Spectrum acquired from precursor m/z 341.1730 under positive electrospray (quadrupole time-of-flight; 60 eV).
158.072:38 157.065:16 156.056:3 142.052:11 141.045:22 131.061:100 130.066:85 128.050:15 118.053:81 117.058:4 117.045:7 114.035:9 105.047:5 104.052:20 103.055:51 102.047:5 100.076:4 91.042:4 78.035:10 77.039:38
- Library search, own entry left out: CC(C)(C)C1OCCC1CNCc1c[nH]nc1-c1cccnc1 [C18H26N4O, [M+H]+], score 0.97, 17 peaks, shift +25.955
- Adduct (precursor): [M+H]+
- State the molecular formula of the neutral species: C17H20N6O2
- Give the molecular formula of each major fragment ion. 158.072 C9H8N3+; 142.052 C9H6N2+; 141.045 C9H5N2+; 131.061 C8H7N2+; 118.053 C7H6N2+
- Resolved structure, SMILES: Cc1noc(C2CN(Cc3c[nH]nc3-c3cccnc3)CC(C)O2)n1
